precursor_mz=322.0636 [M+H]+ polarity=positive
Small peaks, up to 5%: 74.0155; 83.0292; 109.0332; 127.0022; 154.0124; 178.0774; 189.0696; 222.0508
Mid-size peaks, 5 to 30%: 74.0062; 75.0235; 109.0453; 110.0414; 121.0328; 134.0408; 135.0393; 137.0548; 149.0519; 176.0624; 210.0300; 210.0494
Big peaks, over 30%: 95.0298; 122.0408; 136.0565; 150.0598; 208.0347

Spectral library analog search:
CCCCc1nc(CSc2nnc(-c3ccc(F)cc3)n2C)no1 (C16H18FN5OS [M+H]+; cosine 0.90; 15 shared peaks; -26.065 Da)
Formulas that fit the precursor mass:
C12H11F4N3OS (+1.3 ppm), C12H14F3N3S2 (-5.6 ppm), C13H7N9S (+5.6 ppm), C9H15F3NO6P (-8.1 ppm), C14H10ClF2N5 (-9.2 ppm); 80 CHNOPSFCl formulas within 10 ppm
Neutral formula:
C12H11F4N3OS
Telltale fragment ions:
109.0453 = fluorobenzyl
Can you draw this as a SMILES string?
Cn1c(SCC(O)C(F)(F)F)nnc1-c1ccc(F)cc1
Compound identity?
1,1,1-trifluoro-3-{[5-(4-fluorophenyl)-4-methyl-4H-1,2,4-triazol-3-yl]sulfanyl}propan-2-ol
Instrument:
Bruker timsTOF Pro 2
Which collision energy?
60 eV
Collision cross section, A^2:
165.7
